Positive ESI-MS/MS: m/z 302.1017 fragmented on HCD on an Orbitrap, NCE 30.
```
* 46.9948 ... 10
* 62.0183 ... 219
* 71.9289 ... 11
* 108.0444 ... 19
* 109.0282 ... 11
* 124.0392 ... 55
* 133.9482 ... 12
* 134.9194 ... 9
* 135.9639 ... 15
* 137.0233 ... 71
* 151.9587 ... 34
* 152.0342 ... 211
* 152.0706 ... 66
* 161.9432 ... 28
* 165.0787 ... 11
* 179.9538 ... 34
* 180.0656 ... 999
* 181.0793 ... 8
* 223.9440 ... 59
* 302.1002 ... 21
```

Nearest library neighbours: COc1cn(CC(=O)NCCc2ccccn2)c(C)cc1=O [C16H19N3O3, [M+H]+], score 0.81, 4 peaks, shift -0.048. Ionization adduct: [M+H]+. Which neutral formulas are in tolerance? C16H15NO5 (-2.0 ppm), C11H24ClNO2S2 (+2.4 ppm), C9H20FN3O3S2 (+4.7 ppm); 19 CHNOPSFCl formulas within 5 ppm. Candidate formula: C16H15NO5. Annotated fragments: 180.0656 C9H10NO3+; 152.0706 C8H10NO2+; 152.0342 C7H6NO3+; 137.0233 C7H5O3+; 124.0392 C6H6NO2+. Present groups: ester; aniline nitrogen; benzene ring. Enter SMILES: CCOC(=O)c1ccc(Oc2ccc3c(c2)OCO3)c(N)c1.
